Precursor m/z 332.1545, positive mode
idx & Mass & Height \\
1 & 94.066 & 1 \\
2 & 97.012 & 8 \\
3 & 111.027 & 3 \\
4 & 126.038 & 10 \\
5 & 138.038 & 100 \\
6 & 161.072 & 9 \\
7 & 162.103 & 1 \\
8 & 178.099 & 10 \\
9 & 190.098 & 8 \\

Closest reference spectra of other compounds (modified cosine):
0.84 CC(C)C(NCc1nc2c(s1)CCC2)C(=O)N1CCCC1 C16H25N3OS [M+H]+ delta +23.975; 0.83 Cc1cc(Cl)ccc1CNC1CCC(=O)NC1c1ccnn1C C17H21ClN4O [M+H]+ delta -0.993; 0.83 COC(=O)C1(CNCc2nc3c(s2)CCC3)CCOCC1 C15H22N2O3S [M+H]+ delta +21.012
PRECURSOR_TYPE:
[M+H]+
Candidate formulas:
C17H27Cl2NO (+0.8 ppm), C16H21N5OS (+1.6 ppm), C13H27F2NO2S2 (+6.3 ppm), C9H26N5O4PS (+8.8 ppm); 43 CHNOPSFCl formulas within 10 ppm
Which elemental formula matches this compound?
C16H21N5OS
What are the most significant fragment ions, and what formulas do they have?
190.098 C10H12N3O+, 178.099 C9H12N3O+, 161.072 C9H9N2O+, 138.038 C7H8NS+, 126.038 C6H8NS+
Total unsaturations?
9
What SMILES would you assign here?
NC(=O)c1cnn2c1CC(CNCc1nc3c(s1)CCC3)CC2
MS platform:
Bruker timsTOF Pro 2
Which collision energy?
40 eV
Collision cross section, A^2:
177.5
